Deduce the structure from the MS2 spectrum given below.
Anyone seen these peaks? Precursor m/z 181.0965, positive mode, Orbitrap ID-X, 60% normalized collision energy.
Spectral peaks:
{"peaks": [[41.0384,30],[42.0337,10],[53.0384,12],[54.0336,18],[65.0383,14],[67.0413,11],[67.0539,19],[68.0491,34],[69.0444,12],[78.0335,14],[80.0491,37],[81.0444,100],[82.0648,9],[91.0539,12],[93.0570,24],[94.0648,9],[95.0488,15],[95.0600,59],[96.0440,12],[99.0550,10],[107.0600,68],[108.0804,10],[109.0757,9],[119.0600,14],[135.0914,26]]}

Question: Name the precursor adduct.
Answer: [M+H]+
Question: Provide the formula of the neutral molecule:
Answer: C9H12N2O2
Question: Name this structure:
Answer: 2-(3-cyclopropyl-1H-pyrazol-1-yl)propanoic acid
Question: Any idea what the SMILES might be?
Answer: CC(C(=O)O)n1ccc(C2CC2)n1
